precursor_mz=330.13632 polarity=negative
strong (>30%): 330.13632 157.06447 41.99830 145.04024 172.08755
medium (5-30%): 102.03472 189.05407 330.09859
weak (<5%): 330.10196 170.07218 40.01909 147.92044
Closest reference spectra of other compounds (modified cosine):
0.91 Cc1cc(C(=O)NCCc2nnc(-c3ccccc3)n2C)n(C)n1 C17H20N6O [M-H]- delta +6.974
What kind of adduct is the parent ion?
[M-H]-
Candidate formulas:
C19H17N5O (+0.9 ppm), C11H18F5N5O (+1.3 ppm), C12H23F2NO7 (-2.0 ppm), C13H24F3NO3S (+2.1 ppm), C9H23FN5O5P (+4.6 ppm); 24 CHNOPSFCl formulas within 5 ppm
So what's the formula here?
C19H17N5O
functional_groups:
amide, nitrile, benzene ring
Predicted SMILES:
Cn1c(CCNC(=O)c2cccc(C#N)c2)nnc1-c1ccccc1
MS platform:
Orbitrap ID-X, MSn scans merged into one pseudo-MS2
Collision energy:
NCE 20/30/40/60 merged
